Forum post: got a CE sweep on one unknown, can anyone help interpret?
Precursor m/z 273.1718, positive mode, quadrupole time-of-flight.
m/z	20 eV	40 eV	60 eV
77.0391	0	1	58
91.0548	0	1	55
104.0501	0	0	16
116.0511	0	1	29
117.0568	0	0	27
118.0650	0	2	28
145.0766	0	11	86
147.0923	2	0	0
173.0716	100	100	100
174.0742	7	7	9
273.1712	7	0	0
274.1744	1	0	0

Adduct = [M+H]+
Fragments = 173.0716 C10H9N2O+, 145.0766 C9H9N2+, 116.0511 C8H6N+
Formula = C15H20N4O
Smiles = Cc1ccc2c(C(=O)N3CCCC(N)C3)cnn2c1C
